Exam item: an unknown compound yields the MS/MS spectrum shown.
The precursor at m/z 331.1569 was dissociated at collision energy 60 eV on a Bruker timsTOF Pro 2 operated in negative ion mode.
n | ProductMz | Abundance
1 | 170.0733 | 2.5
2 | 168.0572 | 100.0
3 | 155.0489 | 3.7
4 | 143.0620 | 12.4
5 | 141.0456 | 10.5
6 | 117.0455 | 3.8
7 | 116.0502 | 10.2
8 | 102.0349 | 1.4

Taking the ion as [M-H]-, the neutral mass is 331.1569 + 1.0073 = 332.1642 Da.
At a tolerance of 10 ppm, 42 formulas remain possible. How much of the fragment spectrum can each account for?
C20H20N4O +1.4 ppm, 100%
C17H21FN4O2 -2.0 ppm, 100%
C18H25N2O2P -3.6 ppm, 100%
C19H25ClN2O -4.1 ppm, 100%
C17H24N4OS -8.7 ppm, 100%
Result: C20H20N4O (+1.4 ppm, RDBE 13). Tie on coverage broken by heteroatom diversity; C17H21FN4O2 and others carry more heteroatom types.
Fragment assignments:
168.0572 C10H6N3-, loss of C10H13NO
155.0489 C11H7O-, loss of C9H12N4
143.0620 C9H7N2-, loss of C11H12N2O
141.0456 C9H5N2-, loss of C11H14N2O
117.0455 C7H5N2-, loss of C13H14N2O
116.0502 C8H6N-, loss of C12H13N3O
Substructures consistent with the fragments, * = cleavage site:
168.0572 *Cc1nc[nH]c1C(*)c1cccnc1
This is 3-[5-(3,5-dimethylbenzoyl)-3H,4H,5H,6H,7H-imidazo[4,5-c]pyridin-4-yl]pyridine (C20H20N4O): Cc1cc(C)cc(C(=O)N2CCc3nc[nH]c3C2c2cccnc2)c1
